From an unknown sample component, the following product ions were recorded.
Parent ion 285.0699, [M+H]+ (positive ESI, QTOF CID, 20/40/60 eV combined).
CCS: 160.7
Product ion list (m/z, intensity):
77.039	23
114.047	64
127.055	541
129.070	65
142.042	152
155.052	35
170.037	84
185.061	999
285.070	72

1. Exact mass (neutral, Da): 284.0619
2. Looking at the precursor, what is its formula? C15H13N2O2S+
3. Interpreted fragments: 185.061 C12H9O2+, 142.042 C10H6O+, 127.055 C10H7+
4. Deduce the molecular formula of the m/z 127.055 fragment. C10H7+
5. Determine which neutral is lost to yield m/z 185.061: C3H4N2S
6. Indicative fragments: 77.039 = phenyl
7. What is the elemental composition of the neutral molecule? C15H12N2O2S
8. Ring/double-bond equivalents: 11
9. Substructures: amide, methoxy, benzene ring, thiazole
10. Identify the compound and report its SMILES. COc1cc2ccccc2cc1C(=O)Nc1nccs1
